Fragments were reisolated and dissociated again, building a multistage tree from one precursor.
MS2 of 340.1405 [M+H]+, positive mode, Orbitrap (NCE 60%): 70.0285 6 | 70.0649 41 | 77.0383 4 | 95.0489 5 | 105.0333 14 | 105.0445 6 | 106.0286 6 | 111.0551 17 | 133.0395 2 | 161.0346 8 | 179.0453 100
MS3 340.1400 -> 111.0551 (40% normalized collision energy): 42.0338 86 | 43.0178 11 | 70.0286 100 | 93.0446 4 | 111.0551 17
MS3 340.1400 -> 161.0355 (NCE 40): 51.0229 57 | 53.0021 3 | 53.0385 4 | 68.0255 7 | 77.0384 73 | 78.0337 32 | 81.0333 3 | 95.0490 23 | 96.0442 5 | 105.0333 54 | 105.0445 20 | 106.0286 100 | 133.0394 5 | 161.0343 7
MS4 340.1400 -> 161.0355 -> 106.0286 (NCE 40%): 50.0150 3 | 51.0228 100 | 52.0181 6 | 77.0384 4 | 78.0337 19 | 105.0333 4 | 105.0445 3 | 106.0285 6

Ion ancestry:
C17H18N5O3+ -(C12H11N3O2)-> C5H7N2O+
C17H18N5O3+ -(C9H13N3O)-> C8H5N2O2+ -(C2HNO)-> C6H4NO+
{"formula": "C17H17N5O3", "smiles": "Cc1nccc(OC2CCN(C(=O)c3cc(-c4ccco4)[nH]n3)C2)n1"}
